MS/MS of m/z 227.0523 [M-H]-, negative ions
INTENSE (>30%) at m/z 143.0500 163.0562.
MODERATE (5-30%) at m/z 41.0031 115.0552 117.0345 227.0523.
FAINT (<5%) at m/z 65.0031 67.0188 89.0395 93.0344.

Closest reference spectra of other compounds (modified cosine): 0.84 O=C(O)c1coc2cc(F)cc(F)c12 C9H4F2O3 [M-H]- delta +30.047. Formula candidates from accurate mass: C9H12F4S (0.0 ppm), C11H10F2O3 (-1.0 ppm), C6H11ClF2N4O (+2.8 ppm), C7H17O4PS (+4.6 ppm); 10 CHNOPSFCl formulas within 5 ppm. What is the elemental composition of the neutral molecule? C11H10F2O3. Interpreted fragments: 163.0562 C10H8FO-, 143.0500 C10H7O-, 115.0552 C9H7-. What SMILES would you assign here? O=C(O)C1Cc2ccccc2OC1C(F)F. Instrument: Orbitrap ID-X, MSn scans merged into one pseudo-MS2. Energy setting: merged NCE 15/20/40/60.
